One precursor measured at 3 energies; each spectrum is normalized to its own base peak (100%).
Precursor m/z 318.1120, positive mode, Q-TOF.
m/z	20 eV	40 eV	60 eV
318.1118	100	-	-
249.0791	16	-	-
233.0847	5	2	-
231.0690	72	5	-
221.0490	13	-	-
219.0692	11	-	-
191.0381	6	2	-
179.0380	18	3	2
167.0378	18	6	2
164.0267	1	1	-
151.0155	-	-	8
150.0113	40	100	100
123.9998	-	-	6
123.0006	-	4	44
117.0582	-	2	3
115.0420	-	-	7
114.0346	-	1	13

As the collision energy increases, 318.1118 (C15H17ClN5O+) gives way to 150.0113 (C8H5ClN+) as the dominant ion.
adduct	[M+H]+
fragments	249.0791 C13H14ClN2O+; 231.0690 C13H12ClN2+; 221.0490 C11H10ClN2O+; 219.0692 C12H12ClN2+; 179.0380 C9H8ClN2+; 167.0378 C8H8ClN2+; 150.0113 C8H5ClN+; 123.0006 C7H4Cl+
formula	C15H16ClN5O
smiles	N#Cc1cc(Cl)ccc1CN1CCC(O)(Cn2ccnn2)C1
